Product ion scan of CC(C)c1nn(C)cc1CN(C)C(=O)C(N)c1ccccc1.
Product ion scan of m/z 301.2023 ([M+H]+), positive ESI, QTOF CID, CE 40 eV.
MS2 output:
- >30%: 137.108
- 5-30%: 78.046 97.078 106.066 109.075 121.065 139.113 142.125
- <5%: 77.038 124.114 140.108 147.055
Collision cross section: 175.2
